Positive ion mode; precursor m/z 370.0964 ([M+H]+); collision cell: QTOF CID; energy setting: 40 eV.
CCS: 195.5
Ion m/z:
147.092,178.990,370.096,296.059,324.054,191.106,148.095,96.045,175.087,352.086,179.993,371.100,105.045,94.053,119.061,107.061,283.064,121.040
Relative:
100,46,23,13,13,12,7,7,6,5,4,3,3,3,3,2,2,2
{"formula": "C19H16ClN3O3", "smiles": "O=C(NC1CCCN(c2cccnc2)C1=O)c1cc2cc(Cl)ccc2o1", "name": "5-chloro-N-[2-oxo-1-(pyridin-3-yl)piperidin-3-yl]-1-benzofuran-2-carboxamide"}
